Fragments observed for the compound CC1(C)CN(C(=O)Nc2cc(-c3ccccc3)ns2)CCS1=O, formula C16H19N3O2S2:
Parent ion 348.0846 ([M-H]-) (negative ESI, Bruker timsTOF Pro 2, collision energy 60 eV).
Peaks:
73.000 (100)
98.007 (3)
128.054 (6)
128.058 (4)
175.033 (23)
175.040 (8)
